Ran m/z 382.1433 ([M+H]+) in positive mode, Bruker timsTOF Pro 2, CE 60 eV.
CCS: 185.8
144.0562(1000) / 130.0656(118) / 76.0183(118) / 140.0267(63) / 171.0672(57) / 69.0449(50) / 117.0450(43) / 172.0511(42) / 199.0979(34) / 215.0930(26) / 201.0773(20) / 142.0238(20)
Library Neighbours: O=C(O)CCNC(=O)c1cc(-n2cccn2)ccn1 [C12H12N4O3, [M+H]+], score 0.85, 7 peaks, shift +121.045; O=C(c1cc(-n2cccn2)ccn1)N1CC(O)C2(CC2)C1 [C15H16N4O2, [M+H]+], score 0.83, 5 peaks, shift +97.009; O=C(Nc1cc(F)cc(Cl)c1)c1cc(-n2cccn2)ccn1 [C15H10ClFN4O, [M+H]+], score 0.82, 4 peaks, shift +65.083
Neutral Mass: 381.1356
Formula: C20H20ClN5O
Fragments: 144.0562 C8H6N3+; 130.0656 C9H8N+; 76.0183 C5H2N+
Smiles: O=C(c1cc(-n2cccn2)ccn1)N1CCCN(c2ccccc2Cl)CC1
Name: 1-(2-chlorophenyl)-4-[4-(1H-pyrazol-1-yl)pyridine-2-carbonyl]-1,4-diazepane
